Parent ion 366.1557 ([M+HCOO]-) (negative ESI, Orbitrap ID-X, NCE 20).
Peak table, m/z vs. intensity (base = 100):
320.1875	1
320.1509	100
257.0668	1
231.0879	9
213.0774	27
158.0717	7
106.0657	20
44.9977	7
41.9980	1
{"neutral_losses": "CH2O2 (formic acid from the adduct) to 320.1509", "formula": "C18H19N5O", "smiles": "Cc1ccccc1NC(=O)NCc1cc(-c2ccncc2)nn1C"}
